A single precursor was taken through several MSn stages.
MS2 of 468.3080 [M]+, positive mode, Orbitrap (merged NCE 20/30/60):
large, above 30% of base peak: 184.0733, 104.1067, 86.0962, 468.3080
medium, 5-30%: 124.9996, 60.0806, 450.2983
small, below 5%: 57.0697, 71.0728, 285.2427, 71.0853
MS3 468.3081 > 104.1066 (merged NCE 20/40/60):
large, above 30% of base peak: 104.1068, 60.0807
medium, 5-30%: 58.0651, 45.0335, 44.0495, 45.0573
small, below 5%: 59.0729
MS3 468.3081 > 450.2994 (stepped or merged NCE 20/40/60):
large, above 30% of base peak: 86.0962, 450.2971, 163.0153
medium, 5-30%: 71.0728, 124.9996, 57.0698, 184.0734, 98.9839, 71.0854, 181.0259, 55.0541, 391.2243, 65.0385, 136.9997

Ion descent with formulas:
C22H47NO7P+ -(C17H33O6P)-> C5H14NO+
C22H47NO7P+ -(H2O)-> C22H45NO6P+
Predicted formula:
C22H47NO7P+
Natural-product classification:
Fatty acids; Glycerophospholipids; Glycerophosphocholines
Report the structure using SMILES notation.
CCCCCCCCCCCCCC(=O)OCC(O)COP(=O)(O)OCC[N+](C)(C)C
Best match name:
1-Myristoyl-sn-glycero-3-phosphocholine
Organisms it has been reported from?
Homo sapiens
